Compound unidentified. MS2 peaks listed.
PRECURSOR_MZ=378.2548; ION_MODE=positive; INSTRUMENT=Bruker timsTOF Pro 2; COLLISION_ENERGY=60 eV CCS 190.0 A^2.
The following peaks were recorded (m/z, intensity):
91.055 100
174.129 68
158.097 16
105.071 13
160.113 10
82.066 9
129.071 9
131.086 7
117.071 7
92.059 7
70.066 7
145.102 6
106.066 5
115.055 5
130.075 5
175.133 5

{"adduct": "[M+H]+", "formula": "C24H31N3O", "smiles": "c1ccccc1N1CCC(CNC(=O)CN2CCCC2Cc2ccccc2)C1", "name": "2-(2-benzylpyrrolidin-1-yl)-N-[(1-phenylpyrrolidin-3-yl)methyl]acetamide"}
